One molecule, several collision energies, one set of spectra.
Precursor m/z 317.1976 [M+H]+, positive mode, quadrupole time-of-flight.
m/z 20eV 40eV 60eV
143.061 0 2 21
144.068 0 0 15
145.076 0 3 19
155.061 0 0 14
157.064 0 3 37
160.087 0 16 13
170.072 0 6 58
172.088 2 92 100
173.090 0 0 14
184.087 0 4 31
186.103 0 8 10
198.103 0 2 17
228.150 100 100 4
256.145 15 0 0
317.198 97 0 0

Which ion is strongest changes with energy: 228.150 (C14H18N3+) at the low end, 172.088 (C10H10N3+) at the high end.
Formula	C17H24N4O2
Smiles	Cc1cccc2ncnc(NC(CC(C)C)C(=O)NCCO)c12
